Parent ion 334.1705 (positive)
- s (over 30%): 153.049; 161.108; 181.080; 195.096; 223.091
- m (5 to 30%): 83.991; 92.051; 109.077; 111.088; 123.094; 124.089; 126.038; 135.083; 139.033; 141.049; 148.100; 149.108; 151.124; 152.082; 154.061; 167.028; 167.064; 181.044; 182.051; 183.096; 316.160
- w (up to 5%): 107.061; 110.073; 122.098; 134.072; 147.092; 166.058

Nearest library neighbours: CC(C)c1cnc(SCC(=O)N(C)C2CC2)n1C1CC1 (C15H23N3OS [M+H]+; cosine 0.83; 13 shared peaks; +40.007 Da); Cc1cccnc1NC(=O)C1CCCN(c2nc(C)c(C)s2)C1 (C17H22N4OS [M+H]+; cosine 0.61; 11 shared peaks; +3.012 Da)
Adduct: [M+H]+
Monoisotopic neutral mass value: 333.1623
Candidate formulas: C16H23N5OS (+2.7 ppm), C14H25FN3O3P (+4.4 ppm), C17H24N3O2P (+7.8 ppm); 34 CHNOPSFCl formulas within 10 ppm
From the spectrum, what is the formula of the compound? C16H23N5OS
Which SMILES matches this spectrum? Cc1n[nH]c(C)c1NC(=O)CSc1ncc(C(C)C)n1C1CC1
Instrument: Bruker timsTOF Pro 2
Energy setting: 40 eV
Collision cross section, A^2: 184.6
